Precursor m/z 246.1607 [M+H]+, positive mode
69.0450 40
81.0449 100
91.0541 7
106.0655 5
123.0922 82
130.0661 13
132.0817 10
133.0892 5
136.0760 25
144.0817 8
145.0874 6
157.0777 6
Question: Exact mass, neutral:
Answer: 245.1528
Question: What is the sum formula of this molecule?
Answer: C14H19N3O
Question: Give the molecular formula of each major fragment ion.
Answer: 123.0922 C7H11N2+; 81.0449 C4H5N2+; 69.0450 C3H5N2+
Question: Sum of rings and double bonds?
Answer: 7
Question: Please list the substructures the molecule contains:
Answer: alcohol; aniline nitrogen; benzene ring; pyrazole
Question: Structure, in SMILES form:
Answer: CC(CCn1cccn1)Nc1cccc(CO)c1
Question: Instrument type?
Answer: Bruker timsTOF Pro 2
Question: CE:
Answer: 40 eV
Question: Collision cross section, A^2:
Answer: 156.1
